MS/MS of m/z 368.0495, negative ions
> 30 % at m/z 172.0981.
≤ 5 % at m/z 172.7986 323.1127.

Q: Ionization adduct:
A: [M-H]-
Q: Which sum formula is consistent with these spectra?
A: C16H20BrNO4
Q: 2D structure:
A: O=C(O)CCN(C(=O)Cc1ccc(Br)cc1)C1CCOCC1
Q: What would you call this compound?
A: 3-[2-(4-bromophenyl)-N-(oxan-4-yl)acetamido]propanoic acid
Q: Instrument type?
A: Bruker timsTOF Pro 2
Q: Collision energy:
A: 20 eV
Q: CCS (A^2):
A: 185.0
